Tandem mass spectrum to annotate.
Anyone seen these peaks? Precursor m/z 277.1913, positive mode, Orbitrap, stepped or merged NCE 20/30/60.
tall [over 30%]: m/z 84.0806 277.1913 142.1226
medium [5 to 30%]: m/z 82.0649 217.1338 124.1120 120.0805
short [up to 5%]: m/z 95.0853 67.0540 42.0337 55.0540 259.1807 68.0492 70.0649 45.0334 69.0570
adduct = [M+H]+
formula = C16H24N2O2
smiles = Cc1ccccc1NC(=O)CN1CCCC1CC(C)O
